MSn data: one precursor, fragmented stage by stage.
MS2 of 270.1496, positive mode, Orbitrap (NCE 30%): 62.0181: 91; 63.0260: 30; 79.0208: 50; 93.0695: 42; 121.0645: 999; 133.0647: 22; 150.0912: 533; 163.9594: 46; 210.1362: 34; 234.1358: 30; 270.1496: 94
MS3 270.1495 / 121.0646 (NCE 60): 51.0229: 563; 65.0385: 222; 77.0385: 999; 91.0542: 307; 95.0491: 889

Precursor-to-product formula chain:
C17H20NO2+, minus C9H11NO gives C8H9O+
adduct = [M+H-H2O]+
formula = C17H21NO3
smiles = c1cc(O)ccc1C(O)C(C)NCCc1ccc(O)cc1
name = ritodrine
